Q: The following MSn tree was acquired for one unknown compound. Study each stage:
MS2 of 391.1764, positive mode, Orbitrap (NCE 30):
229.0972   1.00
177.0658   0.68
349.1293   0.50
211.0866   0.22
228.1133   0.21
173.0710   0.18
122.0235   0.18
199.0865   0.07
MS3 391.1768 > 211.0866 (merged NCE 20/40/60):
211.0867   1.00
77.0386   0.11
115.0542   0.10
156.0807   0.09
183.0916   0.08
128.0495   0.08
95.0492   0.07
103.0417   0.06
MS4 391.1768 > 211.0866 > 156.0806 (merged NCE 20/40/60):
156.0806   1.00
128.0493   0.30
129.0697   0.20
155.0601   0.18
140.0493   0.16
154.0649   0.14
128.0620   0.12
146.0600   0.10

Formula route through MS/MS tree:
C22H23N4O3+ -(C9H12N2O2)-> C13H11N2O+ -(C2HNO)-> C11H10N+
{"adduct": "[M+H]+", "formula": "C22H22N4O3", "smiles": "CC(C)Oc1ccc(C(=O)N2CC(n3nc(-c4ccccc4)ccc3=O)C2)cn1"}
